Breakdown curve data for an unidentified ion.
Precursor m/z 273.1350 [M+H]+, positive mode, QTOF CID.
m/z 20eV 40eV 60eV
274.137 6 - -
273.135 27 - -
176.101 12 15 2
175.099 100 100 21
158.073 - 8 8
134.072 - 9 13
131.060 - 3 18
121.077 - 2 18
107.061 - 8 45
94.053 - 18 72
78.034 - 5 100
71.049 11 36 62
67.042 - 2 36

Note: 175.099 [C9H11N4+] is the top peak at low CE, replaced by 78.034 [C5H4N+] once the energy is high.
1. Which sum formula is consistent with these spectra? C14H16N4O2
2. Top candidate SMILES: Cc1cc(NC(=O)C2CCCO2)n(-c2ccccn2)n1
